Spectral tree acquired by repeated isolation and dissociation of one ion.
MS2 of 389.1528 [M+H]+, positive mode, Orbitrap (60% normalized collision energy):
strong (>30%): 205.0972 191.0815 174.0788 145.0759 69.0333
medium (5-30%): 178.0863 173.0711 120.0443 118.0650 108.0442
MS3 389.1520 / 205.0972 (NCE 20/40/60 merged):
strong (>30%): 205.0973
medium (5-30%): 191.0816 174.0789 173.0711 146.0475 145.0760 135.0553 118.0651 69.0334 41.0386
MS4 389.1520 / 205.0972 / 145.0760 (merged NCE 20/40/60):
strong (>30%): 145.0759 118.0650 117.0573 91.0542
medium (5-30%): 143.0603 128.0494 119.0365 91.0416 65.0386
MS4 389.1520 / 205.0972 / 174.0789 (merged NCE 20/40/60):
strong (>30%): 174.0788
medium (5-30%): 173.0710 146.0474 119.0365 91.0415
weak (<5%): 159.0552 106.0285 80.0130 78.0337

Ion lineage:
C20H25N2O4S+, minus C9H12O2S gives C11H13N2O2+, minus C2H4O2 gives C9H9N2+
C20H25N2O4S+, minus C9H12O2S gives C11H13N2O2+, minus CH3O gives C10H10N2O+
1. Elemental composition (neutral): C20H24N2O4S
2. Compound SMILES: COc1ccc(NS(=O)(=O)c2c(C)cc(C)cc2C)cc1N1CCCC1=O
